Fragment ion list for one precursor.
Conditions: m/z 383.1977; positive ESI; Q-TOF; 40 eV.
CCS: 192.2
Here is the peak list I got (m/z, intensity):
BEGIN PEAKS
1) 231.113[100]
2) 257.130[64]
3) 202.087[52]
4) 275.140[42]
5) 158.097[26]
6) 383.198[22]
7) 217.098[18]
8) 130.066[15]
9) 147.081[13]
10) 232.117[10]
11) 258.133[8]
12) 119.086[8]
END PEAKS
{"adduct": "[M+H]+", "formula": "C22H26N2O4", "smiles": "Cc1ccccc1OCC(O)CN1CCc2c(cccc2N2CCOC2=O)C1"}
